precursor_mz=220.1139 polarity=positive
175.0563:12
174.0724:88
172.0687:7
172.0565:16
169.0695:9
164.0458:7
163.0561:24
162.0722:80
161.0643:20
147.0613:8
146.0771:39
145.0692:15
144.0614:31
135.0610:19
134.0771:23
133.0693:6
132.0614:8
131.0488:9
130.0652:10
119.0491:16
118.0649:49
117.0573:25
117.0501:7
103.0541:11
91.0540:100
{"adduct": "[M+H-H2O]+", "formula": "C11H16BNO4", "diagnostic_ions": "91.0540 = benzyl/tropylium", "class": "Phenol ethers", "smiles": "C(O)CCOc1cccc2c1B(O)OC2CN", "name": "Epetraborole", "instrument": "Orbitrap ID-X", "collision_energy": "NCE 60"}
